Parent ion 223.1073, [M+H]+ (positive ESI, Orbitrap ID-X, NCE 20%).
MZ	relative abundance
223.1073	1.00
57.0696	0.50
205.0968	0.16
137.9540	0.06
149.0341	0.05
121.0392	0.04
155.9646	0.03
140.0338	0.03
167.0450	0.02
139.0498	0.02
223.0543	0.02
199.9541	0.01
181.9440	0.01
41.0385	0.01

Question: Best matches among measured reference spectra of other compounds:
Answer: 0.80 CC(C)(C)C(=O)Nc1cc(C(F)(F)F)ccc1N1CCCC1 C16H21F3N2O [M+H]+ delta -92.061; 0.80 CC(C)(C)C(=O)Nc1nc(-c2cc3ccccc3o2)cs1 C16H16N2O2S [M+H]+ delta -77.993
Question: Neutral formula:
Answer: C11H14N2O3
Question: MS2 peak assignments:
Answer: 205.0968 C11H13N2O2+; 149.0341 C7H5N2O2+; 121.0392 C6H5N2O+; 57.0696 C4H9+
Question: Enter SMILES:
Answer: CC(C)(C)C(=O)Nc1ccc(C(=O)O)cn1
